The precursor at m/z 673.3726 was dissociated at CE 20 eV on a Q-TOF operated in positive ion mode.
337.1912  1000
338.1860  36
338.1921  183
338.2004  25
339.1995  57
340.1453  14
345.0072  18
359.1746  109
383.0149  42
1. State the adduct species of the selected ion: [2M+H]+
2. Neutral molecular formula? C21H24N2O2
3. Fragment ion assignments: 337.1912 C21H25N2O2+
